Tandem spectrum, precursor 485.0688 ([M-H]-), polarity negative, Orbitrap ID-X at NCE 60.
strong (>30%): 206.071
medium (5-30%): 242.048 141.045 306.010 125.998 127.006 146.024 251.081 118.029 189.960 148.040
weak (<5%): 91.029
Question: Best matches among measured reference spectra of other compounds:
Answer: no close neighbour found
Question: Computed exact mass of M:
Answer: 486.0765
Question: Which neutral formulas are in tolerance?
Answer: C12H17ClF2N10O5S (0.0 ppm), C22H19ClN4O5S (-0.8 ppm), C23H12ClFN8O2 (+1.0 ppm), C16H19F4N4O5PS (+2.2 ppm); 258 CHNOPSFCl formulas within 5 ppm
Question: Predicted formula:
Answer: C22H19ClN4O5S
Question: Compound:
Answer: N-(5-CHLOROPYRIDIN-2-YL)-5-[5-(3,4-DIMETHOXYPHENYL)-1,3,4-OXADIAZOL-2-YL]-2-METHYLBENZENE-1-SULFONAMIDE
Question: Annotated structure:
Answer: COc1ccc(-c2nnc(-c3ccc(C)c(S(=O)(=O)Nc4ccc(Cl)cn4)c3)o2)cc1OC
